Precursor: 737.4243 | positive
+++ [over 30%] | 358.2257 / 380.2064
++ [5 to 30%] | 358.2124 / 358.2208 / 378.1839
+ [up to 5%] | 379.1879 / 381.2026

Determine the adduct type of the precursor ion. [2M+Na]+. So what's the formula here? C19H27N5O2. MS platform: Bruker timsTOF Pro 2. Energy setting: 20 eV.
